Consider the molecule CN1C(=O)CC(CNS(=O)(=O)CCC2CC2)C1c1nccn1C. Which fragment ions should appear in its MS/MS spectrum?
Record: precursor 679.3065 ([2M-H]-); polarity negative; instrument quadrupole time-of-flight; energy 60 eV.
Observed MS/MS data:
[339.150 100] [C15H23N4O3S-]
[207.126 18] [C10H15N4O-]
[148.043 7] [C5H10NO2S-]
[253.074 3]
